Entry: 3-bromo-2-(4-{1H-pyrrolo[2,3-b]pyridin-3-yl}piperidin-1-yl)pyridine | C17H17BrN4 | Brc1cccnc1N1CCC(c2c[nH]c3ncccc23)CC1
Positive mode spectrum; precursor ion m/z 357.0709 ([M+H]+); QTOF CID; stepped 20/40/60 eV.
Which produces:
MZ 105.0445 INT 5 "C6H5N2+", MZ 119.0612 INT 27 "C7H7N2+", MZ 120.0685 INT 10 "C7H8N2+", MZ 131.0608 INT 7 "C8H7N2+", MZ 155.9446 INT 20 "C5H3BrN+", MZ 157.0762 INT 11 "C10H9N2+", MZ 159.0931 INT 5 "C10H11N2+", MZ 184.9712 INT 100 "C6H6BrN2+", MZ 210.9871 INT 14 "C8H8BrN2+", MZ 237.0042 INT 7 "C10H10BrN2+", MZ 239.0186 INT 24 "C10H12BrN2+", MZ 357.0716 INT 79 "C17H18BrN4+"
